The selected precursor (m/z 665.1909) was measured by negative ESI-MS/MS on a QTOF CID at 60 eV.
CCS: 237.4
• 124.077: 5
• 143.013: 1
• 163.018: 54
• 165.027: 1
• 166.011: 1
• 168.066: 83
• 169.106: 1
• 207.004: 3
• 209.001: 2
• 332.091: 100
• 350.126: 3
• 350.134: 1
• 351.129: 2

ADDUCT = [2M-H]-
NEUTRAL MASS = 333.0988
FORMULA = C15H15F4NO3
PRECURSOR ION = C30H29F8N2O6-
FRAGMENTS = 332.091 C15H14F4NO3-, 168.066 C8H10NO3-, 163.018 C7H3F4-, 124.077 C7H10NO-
RDBE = 7
SMILES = O=C(NC1CCC(C(=O)O)CC1)c1ccc(F)cc1C(F)(F)F
